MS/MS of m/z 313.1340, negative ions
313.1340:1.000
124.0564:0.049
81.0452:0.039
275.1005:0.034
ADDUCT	[M-H]-
FORMULA	C13H22N4O3S
SMILES	Cn1cc(S(=O)(=O)NCC2(N3CCOCC3)CCC2)cn1
INSTRUMENT	Orbitrap ID-X
COLLISION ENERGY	20% (normalized)
